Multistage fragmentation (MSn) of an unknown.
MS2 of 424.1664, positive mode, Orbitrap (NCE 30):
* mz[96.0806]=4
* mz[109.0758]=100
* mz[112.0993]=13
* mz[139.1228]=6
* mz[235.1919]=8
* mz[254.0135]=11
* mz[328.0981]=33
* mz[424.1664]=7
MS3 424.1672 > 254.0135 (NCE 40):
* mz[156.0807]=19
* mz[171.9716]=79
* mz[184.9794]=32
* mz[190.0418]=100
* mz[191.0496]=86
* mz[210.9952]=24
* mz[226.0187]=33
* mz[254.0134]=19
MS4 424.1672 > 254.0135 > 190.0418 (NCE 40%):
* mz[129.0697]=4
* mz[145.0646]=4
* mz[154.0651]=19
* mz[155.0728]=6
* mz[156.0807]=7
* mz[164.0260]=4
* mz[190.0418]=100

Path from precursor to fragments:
C20H28Cl2N5O+ -(C8H18N4)-> C12H10Cl2NO+
Question: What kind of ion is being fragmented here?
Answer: [M+H]+
Question: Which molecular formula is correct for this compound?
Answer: C20H27Cl2N5O
Question: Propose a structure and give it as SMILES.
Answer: CCn1ccnc1CN1CCCN(C(C)C(=O)Nc2cccc(Cl)c2Cl)CC1
